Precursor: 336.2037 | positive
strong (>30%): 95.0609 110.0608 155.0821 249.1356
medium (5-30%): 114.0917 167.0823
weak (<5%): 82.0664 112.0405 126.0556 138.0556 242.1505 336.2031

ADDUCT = [M+H]+
NEUTRAL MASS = 335.1957
CANDIDATE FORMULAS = C16H25N5O3 (+2.0 ppm), C16H33NO2S2 (+3.4 ppm), C14H24F3N5O (+9.3 ppm); 18 CHNOPSFCl formulas within 10 ppm
FORMULA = C16H25N5O3
SMILES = C1(C(=O)NCc2c[nH]nc2C)CC(=O)N(CCN2CCOCC2)C1
INSTRUMENT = Bruker timsTOF Pro 2
COLLISION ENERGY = 40 eV
CCS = 178.7
